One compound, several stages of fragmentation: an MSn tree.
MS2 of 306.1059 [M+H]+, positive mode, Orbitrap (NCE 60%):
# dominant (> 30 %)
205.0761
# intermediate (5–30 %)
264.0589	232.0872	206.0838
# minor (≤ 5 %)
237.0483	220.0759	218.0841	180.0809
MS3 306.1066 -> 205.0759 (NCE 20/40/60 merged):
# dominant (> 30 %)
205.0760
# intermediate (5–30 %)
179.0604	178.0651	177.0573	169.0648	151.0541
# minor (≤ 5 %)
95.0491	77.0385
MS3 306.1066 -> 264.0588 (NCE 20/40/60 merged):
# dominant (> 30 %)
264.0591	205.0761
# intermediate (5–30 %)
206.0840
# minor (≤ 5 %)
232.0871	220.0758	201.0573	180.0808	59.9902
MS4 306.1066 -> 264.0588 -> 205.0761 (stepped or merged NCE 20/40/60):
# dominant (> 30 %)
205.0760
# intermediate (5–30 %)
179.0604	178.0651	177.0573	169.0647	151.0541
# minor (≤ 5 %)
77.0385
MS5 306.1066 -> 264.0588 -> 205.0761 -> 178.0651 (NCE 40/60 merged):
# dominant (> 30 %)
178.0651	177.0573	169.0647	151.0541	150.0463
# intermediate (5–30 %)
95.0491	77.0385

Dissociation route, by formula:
C18H16N3S+ -(C3H6)-> C15H10N3S+ -(CHNS)-> C14H9N2+ -(CHN)-> C13H8N+
Molecular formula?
C18H15N3S
Structure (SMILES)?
C(CC)Sc1nnc2c3ccccc3c3ccccc3c2n1
Compound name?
3-(propylthio)phenanthro[9,10-e][1,2,4]triazine
